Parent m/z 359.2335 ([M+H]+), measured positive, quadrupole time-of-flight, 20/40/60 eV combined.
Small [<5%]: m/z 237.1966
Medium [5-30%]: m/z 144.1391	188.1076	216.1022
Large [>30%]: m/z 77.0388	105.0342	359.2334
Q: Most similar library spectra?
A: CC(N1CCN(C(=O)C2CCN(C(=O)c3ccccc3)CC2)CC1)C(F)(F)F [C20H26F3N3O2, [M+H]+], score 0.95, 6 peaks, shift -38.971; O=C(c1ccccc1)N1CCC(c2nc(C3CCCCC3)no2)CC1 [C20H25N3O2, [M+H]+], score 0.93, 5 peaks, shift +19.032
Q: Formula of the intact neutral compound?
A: C21H30N2O3
Q: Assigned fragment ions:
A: 237.1966 C14H25N2O+; 216.1022 C13H14NO2+; 188.1076 C12H14NO+; 144.1391 C8H18NO+; 105.0342 C7H5O+; 77.0388 C6H5+
Q: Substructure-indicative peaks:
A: 105.0342 = benzoyl; 77.0388 = phenyl
Q: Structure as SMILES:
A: O=C(c1ccccc1)N1CCC(C(=O)N2CCC(CCCO)CC2)CC1
